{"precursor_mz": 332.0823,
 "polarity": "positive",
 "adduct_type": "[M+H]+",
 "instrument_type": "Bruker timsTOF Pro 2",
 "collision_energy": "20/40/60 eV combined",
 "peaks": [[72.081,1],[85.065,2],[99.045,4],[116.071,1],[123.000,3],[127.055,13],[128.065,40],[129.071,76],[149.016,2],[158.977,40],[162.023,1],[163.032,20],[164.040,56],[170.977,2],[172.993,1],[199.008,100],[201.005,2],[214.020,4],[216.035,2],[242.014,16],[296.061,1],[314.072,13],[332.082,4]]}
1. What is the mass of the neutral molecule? 331.0742
2. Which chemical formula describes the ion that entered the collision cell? C15H20Cl2NO3+
3. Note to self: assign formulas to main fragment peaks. 314.072 C15H18Cl2NO2+; 242.014 C11H10Cl2NO+; 199.008 C10H9Cl2+; 164.040 C10H9Cl+; 163.032 C10H8Cl+; 158.977 C7H5Cl2+; 129.071 C10H9+; 127.055 C10H7+
4. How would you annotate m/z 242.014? C11H10Cl2NO+
5. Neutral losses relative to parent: H2O (water) to 314.072
6. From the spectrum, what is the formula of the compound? C15H19Cl2NO3
7. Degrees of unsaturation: 6
8. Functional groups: amide; alcohol; benzene ring; aryl chloride
9. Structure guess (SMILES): CC(C)(O)C(O)C(=O)NCC1CC1c1ccc(Cl)cc1Cl
